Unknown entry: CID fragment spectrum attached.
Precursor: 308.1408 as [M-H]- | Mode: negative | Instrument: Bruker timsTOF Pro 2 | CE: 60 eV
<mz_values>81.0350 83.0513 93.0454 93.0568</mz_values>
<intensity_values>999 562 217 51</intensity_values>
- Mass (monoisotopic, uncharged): 309.1477
- Precursor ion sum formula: C18H18N3O2-
- Fragmentation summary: 93.0568 C6H7N-; 93.0454 C5H5N2-; 83.0513 C5H7O-; 81.0350 C5H5O-
- What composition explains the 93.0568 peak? C6H7N-
- What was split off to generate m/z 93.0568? C12H11N2O2
- Which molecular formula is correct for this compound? C18H19N3O2
- What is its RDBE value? 11
- Structural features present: amide; lactam; benzene ring; pyridine
- In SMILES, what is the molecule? O=C(Nc1ccncc1)C(c1ccccc1)N1CCCCC1=O
- Identified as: 2-(2-oxopiperidin-1-yl)-2-phenyl-N-(pyridin-4-yl)acetamide
